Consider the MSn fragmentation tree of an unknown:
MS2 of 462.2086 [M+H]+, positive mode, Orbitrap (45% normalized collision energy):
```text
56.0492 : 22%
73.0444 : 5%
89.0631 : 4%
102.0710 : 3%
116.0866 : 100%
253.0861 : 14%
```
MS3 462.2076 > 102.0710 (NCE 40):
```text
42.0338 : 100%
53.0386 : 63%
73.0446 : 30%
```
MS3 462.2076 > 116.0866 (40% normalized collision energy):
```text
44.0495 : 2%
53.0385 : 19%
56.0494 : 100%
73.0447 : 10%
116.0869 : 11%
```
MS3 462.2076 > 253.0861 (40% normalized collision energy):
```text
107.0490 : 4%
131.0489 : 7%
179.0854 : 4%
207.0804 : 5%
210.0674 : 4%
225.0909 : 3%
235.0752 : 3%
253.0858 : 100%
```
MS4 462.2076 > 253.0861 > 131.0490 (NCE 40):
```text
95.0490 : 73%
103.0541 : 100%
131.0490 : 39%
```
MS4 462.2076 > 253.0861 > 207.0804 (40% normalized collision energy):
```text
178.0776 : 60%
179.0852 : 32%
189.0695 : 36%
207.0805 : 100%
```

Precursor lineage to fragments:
C28H29FNO4+ -(C23H20O4)-> C5H9FN+
C28H29FNO4+ -(C22H18O4)-> C6H11FN+
C28H29FNO4+ -(C12H16FNO)-> C16H13O3+ -(C7H6O2)-> C9H7O+
C28H29FNO4+ -(C12H16FNO)-> C16H13O3+ -(CH2O2)-> C15H11O+
Chemical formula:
C28H28FNO4
Class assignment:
Hydroxyflavonoids
Give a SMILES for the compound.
c1ccc(O)cc1C1=C(C)c2cc(O)ccc2OC1c1ccc(OCCN2CC(CF)C2)cc1
